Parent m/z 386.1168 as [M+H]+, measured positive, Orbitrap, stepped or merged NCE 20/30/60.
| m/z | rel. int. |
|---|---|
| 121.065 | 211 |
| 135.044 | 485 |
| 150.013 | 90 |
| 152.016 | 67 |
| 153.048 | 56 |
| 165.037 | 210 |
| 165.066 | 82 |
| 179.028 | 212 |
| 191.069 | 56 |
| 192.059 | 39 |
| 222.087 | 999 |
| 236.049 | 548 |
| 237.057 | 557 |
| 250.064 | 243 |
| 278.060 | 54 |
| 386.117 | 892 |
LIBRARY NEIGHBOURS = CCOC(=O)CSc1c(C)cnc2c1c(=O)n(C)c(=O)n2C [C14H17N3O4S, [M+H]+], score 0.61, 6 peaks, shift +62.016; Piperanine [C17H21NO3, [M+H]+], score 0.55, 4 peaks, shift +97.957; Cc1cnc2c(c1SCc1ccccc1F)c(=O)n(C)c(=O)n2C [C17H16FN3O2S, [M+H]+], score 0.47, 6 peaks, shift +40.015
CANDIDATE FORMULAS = C19H19N3O4S (-0.3 ppm), C18H17FN5O2P (-2.2 ppm), C20H15N7S (-3.7 ppm); 71 CHNOPSFCl formulas within 5 ppm
FORMULA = C19H19N3O4S
RDBE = 12
SMILES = COc1ccc(C(=O)CSc2c(C)cnc3c2c(=O)n(C)c(=O)n3C)cc1
